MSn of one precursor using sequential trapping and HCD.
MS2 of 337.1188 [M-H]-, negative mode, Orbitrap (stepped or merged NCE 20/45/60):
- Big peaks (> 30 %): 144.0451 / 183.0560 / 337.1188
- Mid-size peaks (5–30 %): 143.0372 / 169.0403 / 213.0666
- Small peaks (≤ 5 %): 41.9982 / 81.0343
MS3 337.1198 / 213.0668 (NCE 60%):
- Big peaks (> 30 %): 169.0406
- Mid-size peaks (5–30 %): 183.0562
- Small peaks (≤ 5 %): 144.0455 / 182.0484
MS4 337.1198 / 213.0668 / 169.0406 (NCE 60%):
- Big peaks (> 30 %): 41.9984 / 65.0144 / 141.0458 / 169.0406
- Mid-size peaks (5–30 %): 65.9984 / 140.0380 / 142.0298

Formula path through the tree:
C19H17N2O4-, minus C7H8O2 gives C12H9N2O2-, minus C2H4O gives C10H5N2O-
- What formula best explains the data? C19H18N2O4
- Write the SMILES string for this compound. Cc1ccc(C2COCCN2C(=O)c2c[nH]c(=O)c3ccccc23)o1
